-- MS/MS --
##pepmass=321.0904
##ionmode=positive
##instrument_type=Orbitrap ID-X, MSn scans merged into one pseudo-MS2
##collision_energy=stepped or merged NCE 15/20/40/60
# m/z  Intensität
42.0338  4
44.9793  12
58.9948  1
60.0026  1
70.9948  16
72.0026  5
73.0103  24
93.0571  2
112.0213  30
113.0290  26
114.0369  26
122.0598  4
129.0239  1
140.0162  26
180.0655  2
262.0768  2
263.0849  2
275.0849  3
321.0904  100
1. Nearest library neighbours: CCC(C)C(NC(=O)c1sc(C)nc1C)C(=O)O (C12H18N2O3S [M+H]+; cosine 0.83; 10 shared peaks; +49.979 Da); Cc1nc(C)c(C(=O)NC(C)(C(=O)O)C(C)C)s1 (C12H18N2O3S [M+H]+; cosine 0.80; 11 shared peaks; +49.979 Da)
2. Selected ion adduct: [M+H]+
3. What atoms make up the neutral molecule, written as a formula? C15H16N2O4S
4. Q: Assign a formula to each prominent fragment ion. 275.0849 C14H15N2O2S+; 140.0162 C6H6NOS+; 122.0598 C7H8NO+; 114.0369 C5H8NS+; 113.0290 C5H7NS+; 112.0213 C5H6NS+
5. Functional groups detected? carboxylic acid; amide; benzene ring; thiazole
6. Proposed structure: Cc1nc(C)c(C(=O)Nc2ccc(OCC(=O)O)cc2C)s1
